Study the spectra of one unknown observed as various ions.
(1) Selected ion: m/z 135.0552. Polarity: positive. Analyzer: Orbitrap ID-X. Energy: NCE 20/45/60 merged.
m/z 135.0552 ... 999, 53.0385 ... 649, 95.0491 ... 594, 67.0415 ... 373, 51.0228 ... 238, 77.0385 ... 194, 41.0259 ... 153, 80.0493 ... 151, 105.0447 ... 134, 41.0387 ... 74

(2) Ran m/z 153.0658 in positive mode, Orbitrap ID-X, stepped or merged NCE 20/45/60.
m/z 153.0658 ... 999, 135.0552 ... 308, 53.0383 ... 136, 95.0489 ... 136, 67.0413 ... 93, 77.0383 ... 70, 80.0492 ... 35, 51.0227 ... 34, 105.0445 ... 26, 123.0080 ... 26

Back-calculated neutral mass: 152.0585 from 135.0552 as [M+H-H2O]+; 152.0585 from 153.0658 as [M+H]+.
Q: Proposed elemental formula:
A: C7H8N2O2
Q: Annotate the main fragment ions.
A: from the [M+H-H2O]+ precursor, 105.0447 C6H5N2+; 41.0387 C3H5+
Q: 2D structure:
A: O=C(O)c1n[nH]c2c1CCC2
